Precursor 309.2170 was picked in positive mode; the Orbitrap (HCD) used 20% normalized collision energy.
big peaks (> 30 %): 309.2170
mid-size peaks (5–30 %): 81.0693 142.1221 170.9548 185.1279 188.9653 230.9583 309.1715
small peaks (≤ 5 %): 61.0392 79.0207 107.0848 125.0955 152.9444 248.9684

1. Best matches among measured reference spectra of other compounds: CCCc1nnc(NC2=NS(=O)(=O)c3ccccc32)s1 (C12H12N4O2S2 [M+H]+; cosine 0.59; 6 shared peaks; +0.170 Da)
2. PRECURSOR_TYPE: [M+H]+
3. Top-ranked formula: C17H28N2O3
4. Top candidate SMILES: C(=O)(NC1CC2(CCOCC2)C1)NC1CC2(CCOCC2)C1
